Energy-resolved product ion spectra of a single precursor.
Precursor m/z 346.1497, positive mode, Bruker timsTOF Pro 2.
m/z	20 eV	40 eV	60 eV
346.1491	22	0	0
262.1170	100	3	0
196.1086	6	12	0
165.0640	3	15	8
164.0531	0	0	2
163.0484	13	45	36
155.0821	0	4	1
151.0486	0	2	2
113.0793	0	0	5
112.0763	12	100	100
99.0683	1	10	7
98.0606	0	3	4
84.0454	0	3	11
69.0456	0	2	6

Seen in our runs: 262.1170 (C11H15F3N3O+) tops the low-energy scan, 112.0763 (C6H10NO+) tops the high-energy scan.
- So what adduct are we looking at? [M+H]+
- Give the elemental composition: C14H18F3N5O2
- Annotated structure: Cc1noc(C2C(C)OCCN2Cc2nccn2CC(F)(F)F)n1
